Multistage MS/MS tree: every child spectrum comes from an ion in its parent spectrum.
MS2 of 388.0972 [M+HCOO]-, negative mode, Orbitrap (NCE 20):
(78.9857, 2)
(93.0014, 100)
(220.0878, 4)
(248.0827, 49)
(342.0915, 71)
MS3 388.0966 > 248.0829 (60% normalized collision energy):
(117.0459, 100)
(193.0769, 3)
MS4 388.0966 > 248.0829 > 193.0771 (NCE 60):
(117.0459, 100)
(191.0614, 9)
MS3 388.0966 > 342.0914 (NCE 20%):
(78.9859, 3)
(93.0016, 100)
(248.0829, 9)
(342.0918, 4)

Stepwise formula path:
C18H18N3O5S- -(C3H8O4S)-> C15H10N3O- -(C2HNO)-> C13H9N2-
C18H18N3O5S- -(CH2O2)-> C17H16N3O3S-
FORMULA	C17H17N3O3S
SMILES	CS(=O)(=O)CC(=O)NCc1ccc(-n2cnc3ccccc32)cc1
